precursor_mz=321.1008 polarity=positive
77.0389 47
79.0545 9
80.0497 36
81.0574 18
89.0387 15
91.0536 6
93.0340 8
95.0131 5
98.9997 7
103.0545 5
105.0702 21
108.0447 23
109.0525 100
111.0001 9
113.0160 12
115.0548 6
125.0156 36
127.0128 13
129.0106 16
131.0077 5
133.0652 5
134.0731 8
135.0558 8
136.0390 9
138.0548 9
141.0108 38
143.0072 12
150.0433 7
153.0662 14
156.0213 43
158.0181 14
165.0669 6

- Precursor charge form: [M+H]+
- Predicted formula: C16H17ClN2O3
- Major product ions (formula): 156.0213 C7H7ClNO+, 141.0108 C7H6ClO+, 77.0389 C6H5+
- IHD? 9
- Groups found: amide; benzene ring; pyridine; aryl chloride
- SMILES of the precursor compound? CCOc1cc(Cl)ccc1CNC(=O)c1ccc(=O)n(C)c1
- Instrument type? Bruker timsTOF Pro 2
- CE: 60 eV
- CCS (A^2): 184.2
